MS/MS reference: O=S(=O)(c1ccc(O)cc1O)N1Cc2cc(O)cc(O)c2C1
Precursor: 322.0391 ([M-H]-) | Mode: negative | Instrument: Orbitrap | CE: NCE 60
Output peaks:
41.003 (7), 65.039 (49, C5H5-), 67.018 (28), 69.034 (6), 97.029 (4), 109.029 (100, C6H5O2-), 123.008 (6), 172.991 (13, C6H5O4S-)
